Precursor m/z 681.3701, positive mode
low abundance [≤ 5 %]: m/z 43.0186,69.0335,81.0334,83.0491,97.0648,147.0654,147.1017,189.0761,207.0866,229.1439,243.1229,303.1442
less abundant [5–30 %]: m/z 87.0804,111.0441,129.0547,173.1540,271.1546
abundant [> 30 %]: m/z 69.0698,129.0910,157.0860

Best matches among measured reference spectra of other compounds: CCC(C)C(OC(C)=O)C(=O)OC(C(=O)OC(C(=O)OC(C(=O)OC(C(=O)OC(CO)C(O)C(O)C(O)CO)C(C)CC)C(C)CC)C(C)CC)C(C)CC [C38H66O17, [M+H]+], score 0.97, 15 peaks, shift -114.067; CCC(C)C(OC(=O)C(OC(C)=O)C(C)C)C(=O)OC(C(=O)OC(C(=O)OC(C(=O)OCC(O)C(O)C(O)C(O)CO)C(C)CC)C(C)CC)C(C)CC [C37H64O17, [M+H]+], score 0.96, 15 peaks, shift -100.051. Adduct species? [M+H]+. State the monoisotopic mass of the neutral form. 680.3619. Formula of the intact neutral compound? C32H56O15. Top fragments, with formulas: 157.0860 C8H13O3+, 129.0910 C7H13O2+, 69.0698 C5H9+. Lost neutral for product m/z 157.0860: C24H44O12. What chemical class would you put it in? Peptidomimetics / Depsipeptides. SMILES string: C(OC(=O)C(OC(=O)C(OC(=O)C(OC(C)=O)C(C)CC)C(C)CC)C(C)CC)(C(=O)OCC(O)C(O)C(O)C(O)CO)C(C)CC. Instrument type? Orbitrap ID-X. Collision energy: NCE 30.
